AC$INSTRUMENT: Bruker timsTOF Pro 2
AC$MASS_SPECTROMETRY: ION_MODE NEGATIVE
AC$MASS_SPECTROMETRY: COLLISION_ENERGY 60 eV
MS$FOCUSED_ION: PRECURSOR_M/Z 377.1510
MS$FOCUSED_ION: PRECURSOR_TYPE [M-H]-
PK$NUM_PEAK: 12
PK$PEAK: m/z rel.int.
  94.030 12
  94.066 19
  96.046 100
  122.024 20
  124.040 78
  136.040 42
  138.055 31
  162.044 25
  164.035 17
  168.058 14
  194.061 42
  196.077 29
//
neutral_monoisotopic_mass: 378.1580. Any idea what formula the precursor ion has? C22H21N2O4-. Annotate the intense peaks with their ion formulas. 194.061 C13H8NO-; 124.040 C6H6NO2-; 96.046 C5H6NO-. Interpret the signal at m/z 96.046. C5H6NO-. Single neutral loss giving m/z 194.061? C9H13NO3. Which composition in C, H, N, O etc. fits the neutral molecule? C22H22N2O4. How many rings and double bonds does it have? 13. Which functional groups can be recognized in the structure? amide; methoxy; benzene ring; pyridine. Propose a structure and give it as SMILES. COc1ccc(-c2ccc(CNC(=O)Cn3c(C)cc(O)cc3=O)cc2)cc1.
